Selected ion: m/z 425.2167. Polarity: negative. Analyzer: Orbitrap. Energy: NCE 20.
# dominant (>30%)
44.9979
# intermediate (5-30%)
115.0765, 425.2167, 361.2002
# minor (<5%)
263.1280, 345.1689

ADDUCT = [M+HCOO]-
CANDIDATE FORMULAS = C25H32OS (+2.9 ppm), C21H32O6 (-3.7 ppm), C15H30F2N6OS (+4.0 ppm); 19 CHNOPSFCl formulas within 5 ppm
FORMULA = C21H32O6
FRAGMENTS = 361.2002 C21H29O5-; 263.1280 C15H19O4-; 115.0765 C6H11O2-; 44.9979 CHO2-
RDBE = 6
CLASS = Organoheterocyclic compounds > Naphthofurans
SMILES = CCCCCC(=O)OC1C=C2C(=O)OCC2(O)C2(C)CCC(O)C(C)(C)C12
